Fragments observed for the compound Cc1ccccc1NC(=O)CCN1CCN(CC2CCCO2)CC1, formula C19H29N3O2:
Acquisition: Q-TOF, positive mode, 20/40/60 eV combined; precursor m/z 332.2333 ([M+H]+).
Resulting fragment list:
70.0654|8(C4H8N+)  71.0494|2(C4H7O+)  83.0604|5(C4H7N2+)  97.0762|19(C5H9N2+)  98.0841|69(C5H10N2+)  113.1076|16(C6H13N2+)  124.0998|2(C7H12N2+)  140.1071|5(C8H14NO+)  162.0918|2(C10H12NO+)  168.1260|11(C9H16N2O+)  171.1499|7(C9H19N2O+)  183.1498|100(C10H19N2O+)  332.2337|66(C19H30N3O2+)
CCS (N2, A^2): 189.7
